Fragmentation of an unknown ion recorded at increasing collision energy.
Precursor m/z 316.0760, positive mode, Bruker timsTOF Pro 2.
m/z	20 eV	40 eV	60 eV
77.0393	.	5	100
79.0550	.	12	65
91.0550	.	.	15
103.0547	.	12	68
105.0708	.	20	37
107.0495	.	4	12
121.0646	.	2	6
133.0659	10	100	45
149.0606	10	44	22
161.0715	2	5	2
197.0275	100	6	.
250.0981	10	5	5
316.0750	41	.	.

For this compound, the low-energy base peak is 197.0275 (C9H9O3S+) and the high-energy base peak is 77.0393 (C6H5+).
What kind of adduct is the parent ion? [M+H]+. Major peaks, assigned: 197.0275 C9H9O3S+; 133.0659 C9H9O+; 107.0495 C7H7O+; 105.0708 C8H9+; 103.0547 C8H7+; 91.0550 C7H7+; 79.0550 C6H7+; 77.0393 C6H5+. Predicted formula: C15H13N3O3S. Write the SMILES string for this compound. CC1Cc2cc(S(=O)(=O)Nc3ccc(C#N)cn3)ccc2O1.
